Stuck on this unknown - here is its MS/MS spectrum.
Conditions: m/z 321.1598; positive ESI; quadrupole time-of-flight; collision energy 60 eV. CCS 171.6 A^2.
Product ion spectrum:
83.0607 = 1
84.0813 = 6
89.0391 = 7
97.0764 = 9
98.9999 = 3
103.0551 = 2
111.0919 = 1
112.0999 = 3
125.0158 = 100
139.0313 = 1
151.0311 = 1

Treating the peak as [M+H]+ leaves a neutral of 321.1598 - 1.0073 = 320.1525 Da.
formula_candidates=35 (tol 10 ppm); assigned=C15H21ClN6; error=+2.8 ppm; rdbe=8
Proposed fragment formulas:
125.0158 C7H6Cl+, loss of C8H16N6; chlorobenzyl
97.0764 C5H9N2+, loss of C10H13ClN4
89.0391 C7H5+, loss of C8H17ClN6
84.0813 C5H10N+, loss of C10H12ClN5
Annotated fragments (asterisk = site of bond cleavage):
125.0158 *Cc1cccc(Cl)c1
97.0764 *CN1CCN(*)CC1
89.0391 *Cc1cccc(*)c1
Name: 1-[(3-chlorophenyl)methyl]-4-[1-(1-methyl-1H-1,2,3,4-tetrazol-5-yl)ethyl]piperazine; Formula: C15H21ClN6; SMILES: CC(c1nnnn1C)N1CCN(Cc2cccc(Cl)c2)CC1
